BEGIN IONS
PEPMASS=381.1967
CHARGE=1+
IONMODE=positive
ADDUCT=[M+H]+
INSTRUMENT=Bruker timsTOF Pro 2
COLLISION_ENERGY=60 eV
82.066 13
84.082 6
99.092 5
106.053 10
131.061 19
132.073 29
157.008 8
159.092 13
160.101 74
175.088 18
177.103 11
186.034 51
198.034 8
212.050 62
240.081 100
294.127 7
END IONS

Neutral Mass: 380.1882
Precursor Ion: C18H29N4O3S+
Formula: C18H28N4O3S
Name: N-(1-{5-[(cyclopropylmethyl)sulfamoyl]pyridin-2-yl}piperidin-3-yl)butanamide
Smiles: O=S(=O)(NCC1CC1)c1ccc(N2CCCC(NC(=O)CCC)C2)nc1
